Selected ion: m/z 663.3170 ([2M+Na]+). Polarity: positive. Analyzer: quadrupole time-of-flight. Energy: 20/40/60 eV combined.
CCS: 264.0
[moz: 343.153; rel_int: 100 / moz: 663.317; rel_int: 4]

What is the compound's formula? C19H20N4O
